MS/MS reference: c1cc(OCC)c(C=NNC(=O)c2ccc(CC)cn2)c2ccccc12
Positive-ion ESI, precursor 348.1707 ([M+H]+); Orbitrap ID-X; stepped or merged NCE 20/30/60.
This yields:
strong (>30%): 124.0754 151.0864 152.0705 170.0600 348.1701
medium (5-30%): 79.0538 106.0649 115.0540 128.0618 134.0600 142.0650 143.0490 169.0522 171.0805 176.0819 198.0913
weak (<5%): 143.0854 183.0679 192.1131 302.1291
